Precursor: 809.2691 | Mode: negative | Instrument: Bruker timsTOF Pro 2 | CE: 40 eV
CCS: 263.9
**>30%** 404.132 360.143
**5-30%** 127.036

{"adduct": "[2M-H]-", "neutral_mass": "405.1388", "formula": "C21H21F2NO5", "precursor_ion": "C42H41F4N2O10-"}
